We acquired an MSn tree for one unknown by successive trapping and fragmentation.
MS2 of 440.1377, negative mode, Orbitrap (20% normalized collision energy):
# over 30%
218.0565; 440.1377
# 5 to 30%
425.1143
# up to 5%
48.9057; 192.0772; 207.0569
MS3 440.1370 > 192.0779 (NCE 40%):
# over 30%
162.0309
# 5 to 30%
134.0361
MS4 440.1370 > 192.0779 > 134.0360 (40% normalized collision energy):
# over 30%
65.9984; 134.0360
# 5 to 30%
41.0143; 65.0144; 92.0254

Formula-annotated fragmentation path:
C21H19FN5O5- -(C12H9FN2O3)-> C9H10N3O2- -(C3H6O)-> C6H4N3O-
{"adduct": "[M-H]-", "formula": "C21H20FN5O5", "smiles": "COc1cc2nc(NC(=O)CN3C(=O)NC(C)(c4ccc(F)cc4)C3=O)[nH]c2cc1OC"}
